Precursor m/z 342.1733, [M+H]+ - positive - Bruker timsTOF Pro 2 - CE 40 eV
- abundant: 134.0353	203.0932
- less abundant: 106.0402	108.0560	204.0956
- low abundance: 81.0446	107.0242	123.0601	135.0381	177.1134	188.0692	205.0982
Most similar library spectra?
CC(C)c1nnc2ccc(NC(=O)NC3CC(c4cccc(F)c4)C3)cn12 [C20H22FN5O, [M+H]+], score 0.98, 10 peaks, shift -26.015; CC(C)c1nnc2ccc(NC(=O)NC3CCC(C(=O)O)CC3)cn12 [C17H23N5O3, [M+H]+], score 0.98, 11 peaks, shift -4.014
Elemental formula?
C18H20FN5O
Assign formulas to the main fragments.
203.0932 C10H11N4O+
Functional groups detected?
urea; benzene ring; pyridine; aryl fluoride
Report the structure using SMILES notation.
CC(C)c1nnc2ccc(NC(=O)NCCc3cccc(F)c3)cn12
